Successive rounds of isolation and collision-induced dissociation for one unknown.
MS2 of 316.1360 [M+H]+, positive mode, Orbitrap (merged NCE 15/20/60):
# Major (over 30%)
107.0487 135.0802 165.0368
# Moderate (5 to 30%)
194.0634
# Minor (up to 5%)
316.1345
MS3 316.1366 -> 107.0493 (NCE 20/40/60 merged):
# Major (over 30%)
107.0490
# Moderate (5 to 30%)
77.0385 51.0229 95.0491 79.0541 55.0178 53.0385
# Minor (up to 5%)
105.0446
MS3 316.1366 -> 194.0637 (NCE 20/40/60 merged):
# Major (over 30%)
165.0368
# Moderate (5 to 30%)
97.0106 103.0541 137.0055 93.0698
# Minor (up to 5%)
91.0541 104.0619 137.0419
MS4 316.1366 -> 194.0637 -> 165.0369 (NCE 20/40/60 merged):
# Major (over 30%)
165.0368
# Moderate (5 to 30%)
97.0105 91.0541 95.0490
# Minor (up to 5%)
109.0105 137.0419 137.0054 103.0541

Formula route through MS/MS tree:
C18H22NO2S+ -(C11H15NOS)-> C7H7O+
C18H22NO2S+ -(C8H10O)-> C10H12NOS+ -(CH3N)-> C9H9OS+
Question: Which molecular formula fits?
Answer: C18H21NO2S
Question: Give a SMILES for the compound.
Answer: CCOc1ccc(CNC(=O)c2cc3c(s2)CCCC3)cc1
